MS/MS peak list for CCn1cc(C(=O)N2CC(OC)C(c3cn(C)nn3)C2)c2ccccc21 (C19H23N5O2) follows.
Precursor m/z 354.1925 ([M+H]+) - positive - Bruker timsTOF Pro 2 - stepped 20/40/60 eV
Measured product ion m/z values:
TALL at m/z 172.0767.
MEDIUM at m/z 116.0501, 144.0451.
SHORT at m/z 354.1933.
CCS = 186.2
